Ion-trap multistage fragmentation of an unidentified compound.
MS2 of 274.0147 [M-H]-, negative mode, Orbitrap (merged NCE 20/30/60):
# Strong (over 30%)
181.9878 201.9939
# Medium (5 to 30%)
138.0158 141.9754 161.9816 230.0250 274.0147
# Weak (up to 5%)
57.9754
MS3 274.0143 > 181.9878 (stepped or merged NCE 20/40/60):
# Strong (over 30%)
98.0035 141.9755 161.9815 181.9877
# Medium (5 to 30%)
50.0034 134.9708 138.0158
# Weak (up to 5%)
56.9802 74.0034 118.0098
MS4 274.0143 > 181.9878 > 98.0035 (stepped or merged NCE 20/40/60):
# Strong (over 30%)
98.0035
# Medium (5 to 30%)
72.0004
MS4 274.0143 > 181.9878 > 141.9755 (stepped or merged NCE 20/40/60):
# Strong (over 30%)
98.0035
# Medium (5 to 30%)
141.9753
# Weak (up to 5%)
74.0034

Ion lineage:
C11H7F3NO2S- -(C3H5FO2)-> C8H2F2NS-
- So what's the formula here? C11H8F3NO2S
- Give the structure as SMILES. O=C(O)CCc1nc2cc(C(F)(F)F)ccc2s1
